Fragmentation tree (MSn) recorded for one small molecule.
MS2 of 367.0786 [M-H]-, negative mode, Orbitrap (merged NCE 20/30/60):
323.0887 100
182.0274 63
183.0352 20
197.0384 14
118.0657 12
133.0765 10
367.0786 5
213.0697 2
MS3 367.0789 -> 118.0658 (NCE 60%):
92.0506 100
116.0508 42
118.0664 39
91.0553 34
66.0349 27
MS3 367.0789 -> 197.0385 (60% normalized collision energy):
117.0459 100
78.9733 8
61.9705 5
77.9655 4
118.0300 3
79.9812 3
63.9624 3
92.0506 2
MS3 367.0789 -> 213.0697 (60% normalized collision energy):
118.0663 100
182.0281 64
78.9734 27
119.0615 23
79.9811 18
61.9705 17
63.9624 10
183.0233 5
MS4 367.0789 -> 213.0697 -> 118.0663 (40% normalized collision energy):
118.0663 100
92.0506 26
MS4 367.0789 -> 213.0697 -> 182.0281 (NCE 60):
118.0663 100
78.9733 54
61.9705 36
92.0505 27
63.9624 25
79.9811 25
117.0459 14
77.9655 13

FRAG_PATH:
C16H19N2O4S2- -(C8H10O2S)-> C8H9N2O2S-
C16H19N2O4S2- -(C7H6O2S)-> C9H13N2O2S- -(CH5N)-> C8H8NO2S-
Formula	C16H20N2O4S2
Smiles	Cc1sc(C(=O)O)cc1CN(C)C(C)c1ccc(S(N)(=O)=O)cc1
